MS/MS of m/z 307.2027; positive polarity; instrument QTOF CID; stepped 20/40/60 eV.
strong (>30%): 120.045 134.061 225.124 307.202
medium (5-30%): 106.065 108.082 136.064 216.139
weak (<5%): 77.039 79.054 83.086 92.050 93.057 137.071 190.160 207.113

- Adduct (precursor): [M+H]+
- What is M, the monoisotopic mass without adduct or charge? 306.1943
- Fragment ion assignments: 225.124 C11H17N2O3+, 134.061 C8H8NO+, 120.045 C7H6NO+
- Seeing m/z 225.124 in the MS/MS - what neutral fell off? C6H10
- What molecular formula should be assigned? C17H26N2O3
- Enter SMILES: C(CO)(CO)NC(=O)c1ccc(N(C)C2CCCCC2)cc1
